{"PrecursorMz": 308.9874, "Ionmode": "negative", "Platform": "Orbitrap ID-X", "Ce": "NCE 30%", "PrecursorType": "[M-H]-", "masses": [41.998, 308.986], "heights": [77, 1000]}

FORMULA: C10H12Cl2N2O3S
GROUPS: amide; sulfonamide; benzene ring; aryl chloride
SMILES: CN(C)S(=O)(=O)c1cc(NC(=O)CCl)ccc1Cl
